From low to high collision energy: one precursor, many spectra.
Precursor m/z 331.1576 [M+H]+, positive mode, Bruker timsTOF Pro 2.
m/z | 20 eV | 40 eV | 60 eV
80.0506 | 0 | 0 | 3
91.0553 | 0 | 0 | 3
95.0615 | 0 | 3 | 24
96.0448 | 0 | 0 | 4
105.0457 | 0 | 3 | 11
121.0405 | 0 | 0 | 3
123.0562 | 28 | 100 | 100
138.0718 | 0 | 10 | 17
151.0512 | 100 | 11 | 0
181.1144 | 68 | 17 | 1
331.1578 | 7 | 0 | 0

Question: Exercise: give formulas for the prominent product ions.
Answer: 181.1144 C10H14FN2+, 151.0512 C7H7N2O2+, 138.0718 C8H9FN+
Question: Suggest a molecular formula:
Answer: C17H19FN4O2
Question: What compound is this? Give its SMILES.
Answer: Cc1ccc(=O)n(CC(=O)N2CCN(c3ccccc3F)CC2)n1
Question: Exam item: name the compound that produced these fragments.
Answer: 2-{2-[4-(2-fluorophenyl)piperazin-1-yl]-2-oxoethyl}-6-methyl-2,3-dihydropyridazin-3-one
